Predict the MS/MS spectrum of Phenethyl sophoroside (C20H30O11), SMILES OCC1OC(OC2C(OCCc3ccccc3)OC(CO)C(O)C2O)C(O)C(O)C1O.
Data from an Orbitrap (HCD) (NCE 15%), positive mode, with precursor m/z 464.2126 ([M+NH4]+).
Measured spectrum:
85.0285 / 28 | 97.0285 / 6 | 127.0391 / 20 | 145.0498 / 100 | 163.0605 / 78 | 285.1341 / 47 | 289.0925 / 6 | 325.1137 / 44
